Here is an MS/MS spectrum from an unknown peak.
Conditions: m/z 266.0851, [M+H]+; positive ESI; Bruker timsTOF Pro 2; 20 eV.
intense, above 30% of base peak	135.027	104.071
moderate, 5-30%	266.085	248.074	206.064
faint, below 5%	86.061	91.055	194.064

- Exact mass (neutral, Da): 265.0773
- Assign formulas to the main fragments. 248.074 C13H14NO2S+, 206.064 C11H12NOS+, 135.027 C8H7S+, 104.071 C4H10NO2+, 86.061 C4H8NO+
- Based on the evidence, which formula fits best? C13H15NO3S
- From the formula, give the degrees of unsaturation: 7
- Any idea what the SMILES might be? CN(CCC(=O)O)C(=O)C1CSc2ccccc21
